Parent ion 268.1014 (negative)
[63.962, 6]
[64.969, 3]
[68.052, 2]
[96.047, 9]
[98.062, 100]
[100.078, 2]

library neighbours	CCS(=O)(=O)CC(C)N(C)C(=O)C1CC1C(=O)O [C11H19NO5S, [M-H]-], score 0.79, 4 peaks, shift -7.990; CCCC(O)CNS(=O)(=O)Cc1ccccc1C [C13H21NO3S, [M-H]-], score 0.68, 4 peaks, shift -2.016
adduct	[M-H]-
formula	C13H19NO3S
fragments	98.062 C5H8NO-; 63.962 O2S-
smiles	C1CC(O)C(NS(=O)(=O)CCc2ccccc2)C1
instrument	Bruker timsTOF Pro 2
collision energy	60 eV
ccs	164.4
